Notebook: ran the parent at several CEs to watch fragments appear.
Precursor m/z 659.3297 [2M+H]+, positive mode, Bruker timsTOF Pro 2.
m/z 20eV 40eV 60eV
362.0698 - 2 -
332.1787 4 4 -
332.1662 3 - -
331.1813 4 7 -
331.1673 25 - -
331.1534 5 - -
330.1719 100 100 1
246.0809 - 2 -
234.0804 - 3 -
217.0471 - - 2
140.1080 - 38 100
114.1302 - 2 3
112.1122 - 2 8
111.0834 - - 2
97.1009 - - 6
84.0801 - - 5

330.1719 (C19H24NO4+) dominates at low energy and 140.1080 (C8H14NO+) at high energy.
Proposed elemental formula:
C19H23NO4
Top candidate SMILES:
CCC1CCCCN1C(=O)Cc1cc(=O)oc2cc(OC)ccc12
